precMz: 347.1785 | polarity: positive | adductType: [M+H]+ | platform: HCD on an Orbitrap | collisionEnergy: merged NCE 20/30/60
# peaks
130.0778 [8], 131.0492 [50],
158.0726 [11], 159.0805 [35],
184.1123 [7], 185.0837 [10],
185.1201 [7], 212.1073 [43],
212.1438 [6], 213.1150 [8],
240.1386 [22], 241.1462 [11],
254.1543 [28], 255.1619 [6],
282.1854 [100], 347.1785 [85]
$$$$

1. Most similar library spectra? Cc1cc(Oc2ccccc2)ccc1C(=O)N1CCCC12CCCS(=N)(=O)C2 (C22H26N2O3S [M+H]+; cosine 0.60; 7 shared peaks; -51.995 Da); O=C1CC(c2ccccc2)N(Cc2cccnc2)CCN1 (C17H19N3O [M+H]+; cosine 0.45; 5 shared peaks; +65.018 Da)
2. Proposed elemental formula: C19H26N2O2S
3. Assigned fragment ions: 282.1854 C19H24NO+; 212.1073 C14H14NO+; 131.0492 C9H7O+
4. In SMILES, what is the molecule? N=S1(=O)CCCC2(CCCN2C(=O)c2cccc(C3CCC3)c2)C1
